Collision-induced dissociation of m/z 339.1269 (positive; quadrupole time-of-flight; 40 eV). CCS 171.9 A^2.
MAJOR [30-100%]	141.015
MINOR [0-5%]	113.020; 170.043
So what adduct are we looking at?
[M+H]+
What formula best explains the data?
C15H16F2N4O3
Annotate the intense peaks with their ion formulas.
170.043 C8H6F2NO+, 141.015 C7H3F2O+, 113.020 C6H3F2+
Q: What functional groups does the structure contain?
amide; benzene ring; aryl fluoride
Write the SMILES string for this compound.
Cc1noc(C(C)N(C)C(=O)CNC(=O)c2cc(F)cc(F)c2)n1
